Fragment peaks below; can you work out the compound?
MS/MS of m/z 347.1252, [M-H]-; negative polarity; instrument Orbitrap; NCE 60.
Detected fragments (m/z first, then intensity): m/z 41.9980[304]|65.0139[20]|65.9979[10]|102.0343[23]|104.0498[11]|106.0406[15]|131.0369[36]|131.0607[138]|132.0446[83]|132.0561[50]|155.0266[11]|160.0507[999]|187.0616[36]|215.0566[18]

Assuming [M-H]-, subtracting the adduct gives 347.1252 + 1.0073 = 348.1325 Da for the neutral.
Considering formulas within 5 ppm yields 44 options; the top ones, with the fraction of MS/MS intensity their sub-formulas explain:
C13H16F4N6O +0.9 ppm, 98%
C10H20N8O4S -1.0 ppm, 97%
C18H16N6O2 -2.9 ppm, 99%
C10H18ClFN10O -3.7 ppm, 98%
C11H21N6O5P +3.9 ppm, 97%
Of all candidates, C18H16N6O2 explains the product ions best (-2.9 ppm, RDBE 14).
Main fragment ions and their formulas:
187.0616 C9H7N4O-, loss of C9H8N2O
160.0507 C8H6N3O-, loss of C10H9N3O
132.0561 C7H6N3-, loss of C11H9N3O2
131.0607 C8H7N2-, loss of C10H8N4O2
41.9980 CNO-, loss of C17H15N5O; cyanate
These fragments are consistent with 7-[(1-methyl-1H-indazol-3-yl)carbonyl]-5,6,7,8-tetrahydropyrazolo[1,5-a]pyrido[4,3-d]pyrimidin-9(1H)-one, C18H16N6O2 (C1c2c(nc3cc[nH]n3c2=O)CCN1C(=O)c1nn(C)c2ccccc12).
